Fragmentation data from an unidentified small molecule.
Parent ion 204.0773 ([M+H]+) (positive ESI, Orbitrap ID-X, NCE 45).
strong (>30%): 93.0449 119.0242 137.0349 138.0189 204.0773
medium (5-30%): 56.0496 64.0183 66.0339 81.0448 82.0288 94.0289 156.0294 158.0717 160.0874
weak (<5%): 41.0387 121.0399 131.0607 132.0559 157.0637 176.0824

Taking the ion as [M+H]+, the neutral mass is 204.0773 - 1.0073 = 203.0700 Da.
Got 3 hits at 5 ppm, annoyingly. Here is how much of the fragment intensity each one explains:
C5H12F3N3S -1.9 ppm, 25%
C10H9N3O2 +2.7 ppm, 76%
C7H10FN3O3 -2.9 ppm, 38%
Selected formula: C10H9N3O2 (error +2.7 ppm, RDBE 8).
Reading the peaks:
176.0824 C9H10N3O+, loss of carbon monoxide (CO)
160.0874 C9H10N3+, loss of carbon dioxide (CO2)
158.0717 C9H8N3+, loss of formic acid (or H2O + CO) (CH2O2)
157.0637 C9H7N3+, loss of CH3O2
132.0559 C7H6N3+, loss of C3H4O2
41.0387 C3H5+, loss of C7H5N3O2
Structure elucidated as O=C(O)c1ccc2nnc(C3CC3)n2c1; its formula is C10H9N3O2.
